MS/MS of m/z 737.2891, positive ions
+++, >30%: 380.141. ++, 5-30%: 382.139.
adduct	[2M+Na]+
neutral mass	357.1511
formula	C19H23N3O2S
instrument	Bruker timsTOF Pro 2
collision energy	60 eV
ccs	266.5
